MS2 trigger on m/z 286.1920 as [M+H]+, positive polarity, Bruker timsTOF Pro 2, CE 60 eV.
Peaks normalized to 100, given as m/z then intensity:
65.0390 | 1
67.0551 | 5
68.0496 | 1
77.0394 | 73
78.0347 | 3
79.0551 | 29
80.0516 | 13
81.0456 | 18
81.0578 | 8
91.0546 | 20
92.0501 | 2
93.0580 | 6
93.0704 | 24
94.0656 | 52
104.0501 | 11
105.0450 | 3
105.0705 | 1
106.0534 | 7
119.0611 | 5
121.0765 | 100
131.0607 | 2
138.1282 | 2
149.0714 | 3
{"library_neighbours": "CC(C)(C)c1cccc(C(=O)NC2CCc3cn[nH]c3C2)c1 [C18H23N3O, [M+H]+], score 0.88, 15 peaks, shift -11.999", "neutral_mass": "285.1841", "formula": "C17H23N3O", "smiles": "O=C(NCC1CC2C=CC1CC2)C1CCc2cn[nH]c2C1"}
